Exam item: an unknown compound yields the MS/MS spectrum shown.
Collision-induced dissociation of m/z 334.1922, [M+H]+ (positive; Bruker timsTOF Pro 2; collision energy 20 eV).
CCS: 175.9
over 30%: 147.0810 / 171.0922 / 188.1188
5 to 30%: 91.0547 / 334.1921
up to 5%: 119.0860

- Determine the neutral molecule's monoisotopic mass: 333.1841
- Precursor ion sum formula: C21H24N3O+
- Fragment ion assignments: 188.1188 C11H14N3+; 171.0922 C11H11N2+; 147.0810 C10H11O+; 91.0547 C7H7+
- Calculated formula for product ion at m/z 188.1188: C11H14N3+
- The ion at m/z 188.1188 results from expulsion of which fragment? C10H10O
- Anything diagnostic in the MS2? 91.0547 = benzyl/tropylium
- What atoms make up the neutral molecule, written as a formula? C21H23N3O
- Rings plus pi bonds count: 12
- Which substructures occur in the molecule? secondary amine; benzene ring; imidazole
- Structural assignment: c1ccc(Cn2ccnc2CNC2CCCOc3ccccc32)cc1
- So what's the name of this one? N-[(1-benzyl-1H-imidazol-2-yl)methyl]-2,3,4,5-tetrahydro-1-benzoxepin-5-amine
